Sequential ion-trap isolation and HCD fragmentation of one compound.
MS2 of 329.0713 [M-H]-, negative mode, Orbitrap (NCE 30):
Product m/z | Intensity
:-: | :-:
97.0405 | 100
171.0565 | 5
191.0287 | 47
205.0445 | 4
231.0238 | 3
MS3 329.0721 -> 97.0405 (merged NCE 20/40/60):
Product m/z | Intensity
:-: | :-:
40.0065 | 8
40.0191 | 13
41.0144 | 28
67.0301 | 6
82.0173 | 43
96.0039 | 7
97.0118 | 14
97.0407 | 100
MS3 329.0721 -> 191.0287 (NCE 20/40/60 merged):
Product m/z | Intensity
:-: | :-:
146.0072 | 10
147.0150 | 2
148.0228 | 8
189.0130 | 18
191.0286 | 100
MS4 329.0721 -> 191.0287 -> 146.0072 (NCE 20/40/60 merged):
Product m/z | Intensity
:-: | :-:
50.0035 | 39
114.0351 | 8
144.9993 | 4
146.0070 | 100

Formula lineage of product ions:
C15H13N4O3S- -(C11H8N2O2S)-> C4H5N2O-
C15H13N4O3S- -(C6H6N2O2)-> C9H7N2OS- -(CH3NO)-> C8H4NS-
Question: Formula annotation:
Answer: C15H14N4O3S
Question: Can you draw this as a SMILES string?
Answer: O=c1c2c3c(sc2ncn1CC(=O)Nc1cc(C)on1)CCC3
